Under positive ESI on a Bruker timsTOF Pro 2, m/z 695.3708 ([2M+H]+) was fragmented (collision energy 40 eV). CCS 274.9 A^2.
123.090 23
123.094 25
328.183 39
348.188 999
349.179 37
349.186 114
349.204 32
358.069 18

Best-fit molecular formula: C19H23F2N3O. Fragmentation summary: 348.188 C19H24F2N3O+. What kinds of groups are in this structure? amide, benzene ring, pyrrolidine, pyrazole, aryl fluoride. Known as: 2-(3,5-dimethyl-1H-pyrazol-4-yl)-1-[3-fluoro-3-(3-fluoro-5-methylphenyl)pyrrolidin-1-yl]propan-1-one. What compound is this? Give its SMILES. Cc1cc(F)cc(C2(F)CCN(C(=O)C(C)c3c(C)n[nH]c3C)C2)c1.
